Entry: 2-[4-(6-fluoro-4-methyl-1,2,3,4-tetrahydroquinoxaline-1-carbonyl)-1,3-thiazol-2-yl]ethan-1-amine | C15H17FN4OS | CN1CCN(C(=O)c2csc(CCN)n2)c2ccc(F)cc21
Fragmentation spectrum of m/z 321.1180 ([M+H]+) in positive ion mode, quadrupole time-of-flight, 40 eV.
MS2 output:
[74.006, 6%] [98.006, 24%](C4H4NS+) [126.001, 100%](C5H4NOS+) [127.033, 78%](C5H7N2S+) [127.997, 5%] [138.001, 22%](C6H4NOS+) [151.067, 9%](C8H8FN2+) [155.028, 98%](C6H7N2OS+) [157.023, 6%] [165.083, 14%](C9H10FN2+) [166.091, 66%](C9H11FN2+) [218.085, 7%]
